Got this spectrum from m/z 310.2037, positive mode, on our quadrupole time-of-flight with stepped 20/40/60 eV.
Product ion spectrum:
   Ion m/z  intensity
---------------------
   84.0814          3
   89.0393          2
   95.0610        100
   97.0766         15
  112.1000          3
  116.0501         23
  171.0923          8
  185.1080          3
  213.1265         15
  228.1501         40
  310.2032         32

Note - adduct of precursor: [M+H]+. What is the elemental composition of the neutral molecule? C18H23N5. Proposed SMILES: CC1CN(Cc2ccc(C#N)cc2)CCN1Cc1nccn1C.
